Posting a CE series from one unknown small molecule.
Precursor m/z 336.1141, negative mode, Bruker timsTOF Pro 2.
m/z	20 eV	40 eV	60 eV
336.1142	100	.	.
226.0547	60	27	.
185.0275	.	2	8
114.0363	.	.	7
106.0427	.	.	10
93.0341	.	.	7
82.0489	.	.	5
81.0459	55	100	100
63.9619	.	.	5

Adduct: [M-H]-
Fragments: 226.0547 C10H12NO3S-, 106.0427 C5H4N3-
Formula: C14H19N5O3S
Smiles: CCOc1ccc(S(=O)(=O)NC(C)c2nnnn2C2CC2)cc1
